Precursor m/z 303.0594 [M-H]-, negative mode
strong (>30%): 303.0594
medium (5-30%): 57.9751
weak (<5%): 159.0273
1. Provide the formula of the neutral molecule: C18H12N2OS
2. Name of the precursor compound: 2-mercapto-3-(1-naphthyl)quinazolin-4(3H)-one
3. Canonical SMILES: O=c1c2ccccc2nc(S)n1-c1cccc2ccccc12
4. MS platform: Orbitrap ID-X
5. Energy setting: NCE 20%
